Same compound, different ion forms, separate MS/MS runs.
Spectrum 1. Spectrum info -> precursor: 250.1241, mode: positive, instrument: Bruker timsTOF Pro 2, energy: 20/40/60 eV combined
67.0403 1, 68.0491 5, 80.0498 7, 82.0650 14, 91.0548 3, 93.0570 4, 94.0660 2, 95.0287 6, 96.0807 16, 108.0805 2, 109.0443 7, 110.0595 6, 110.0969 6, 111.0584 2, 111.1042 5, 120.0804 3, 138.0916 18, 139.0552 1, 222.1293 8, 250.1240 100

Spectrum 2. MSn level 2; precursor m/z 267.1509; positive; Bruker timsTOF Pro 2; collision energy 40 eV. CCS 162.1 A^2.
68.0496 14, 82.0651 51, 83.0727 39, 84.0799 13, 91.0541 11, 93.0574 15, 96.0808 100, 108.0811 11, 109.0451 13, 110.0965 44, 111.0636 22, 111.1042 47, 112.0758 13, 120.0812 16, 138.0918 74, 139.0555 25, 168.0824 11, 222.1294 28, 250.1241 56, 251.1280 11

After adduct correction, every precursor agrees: 266.1434 from 250.1241 as [M+H-NH3]+, 266.1436 from 267.1509 as [M+H]+.
Proposed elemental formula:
C14H19FN2O2
Main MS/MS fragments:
from the [M+H]+ precursor, 250.1241 C14H17FNO2+; 138.0918 C8H12NO+; 111.1042 C7H13N+; 96.0808 C6H10N+; 82.0651 C5H8N+
SMILES:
NC(=O)C1CCN(CCOc2ccc(F)cc2)CC1
Proposed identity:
1-[2-(4-fluorophenoxy)ethyl]piperidine-4-carboxamide
